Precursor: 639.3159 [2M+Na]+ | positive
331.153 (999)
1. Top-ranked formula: C18H20N4O
2. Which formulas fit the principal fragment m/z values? 331.153 C18H20N4NaO+
3. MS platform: Bruker timsTOF Pro 2
4. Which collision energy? 20 eV
5. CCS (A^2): 243.0
